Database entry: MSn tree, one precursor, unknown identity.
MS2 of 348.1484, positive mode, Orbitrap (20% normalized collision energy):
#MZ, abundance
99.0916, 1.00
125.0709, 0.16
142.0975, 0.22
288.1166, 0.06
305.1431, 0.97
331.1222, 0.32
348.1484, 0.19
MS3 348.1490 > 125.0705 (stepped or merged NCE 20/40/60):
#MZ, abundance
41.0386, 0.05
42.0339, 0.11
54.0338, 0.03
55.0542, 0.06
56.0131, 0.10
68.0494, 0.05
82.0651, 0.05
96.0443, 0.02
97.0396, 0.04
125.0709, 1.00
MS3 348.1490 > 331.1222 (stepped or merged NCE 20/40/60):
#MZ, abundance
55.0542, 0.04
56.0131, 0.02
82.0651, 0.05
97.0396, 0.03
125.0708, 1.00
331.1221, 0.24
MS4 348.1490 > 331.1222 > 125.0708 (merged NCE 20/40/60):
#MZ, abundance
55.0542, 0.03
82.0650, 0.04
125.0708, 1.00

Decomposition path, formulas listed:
C16H22N5O2S+ -(C10H13N3OS)-> C6H9N2O+
C16H22N5O2S+ -(H3N)-> C16H19N4O2S+ -(C10H10N2OS)-> C6H9N2O+
1. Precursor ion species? [M+H]+
2. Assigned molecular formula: C16H21N5O2S
3. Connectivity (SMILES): N#Cc1c(NC(=O)CN2CCC(NC(N)=O)C2)sc2c1CCCC2
